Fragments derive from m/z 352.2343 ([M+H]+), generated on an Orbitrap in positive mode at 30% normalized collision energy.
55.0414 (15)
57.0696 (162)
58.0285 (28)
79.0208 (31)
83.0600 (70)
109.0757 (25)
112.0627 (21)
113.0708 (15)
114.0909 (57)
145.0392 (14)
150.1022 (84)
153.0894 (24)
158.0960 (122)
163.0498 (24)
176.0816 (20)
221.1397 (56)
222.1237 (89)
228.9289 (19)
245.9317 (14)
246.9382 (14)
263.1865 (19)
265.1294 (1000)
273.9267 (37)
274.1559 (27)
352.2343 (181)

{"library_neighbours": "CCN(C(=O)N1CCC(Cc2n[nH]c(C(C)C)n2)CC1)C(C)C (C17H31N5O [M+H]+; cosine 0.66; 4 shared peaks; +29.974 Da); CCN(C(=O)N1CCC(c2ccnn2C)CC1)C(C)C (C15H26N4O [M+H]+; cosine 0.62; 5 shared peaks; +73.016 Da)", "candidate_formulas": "C17H29N5O3 (0.0 ppm), C15H31F2N5S (+0.6 ppm), C17H37NO2S2 (+1.3 ppm), C15H34N3O4P (-4.8 ppm), C17H32ClF2N3 (+5.0 ppm); 9 CHNOPSFCl formulas within 5 ppm", "formula": "C17H29N5O3", "diagnostic_ions": "57.0696 = butyl cation", "groups": "amide; methoxy; urea; pyrrolidine; imidazole", "smiles": "COCC(=O)NC1CN(C(=O)N(C)CC(C)C)CC1c1nccn1C"}
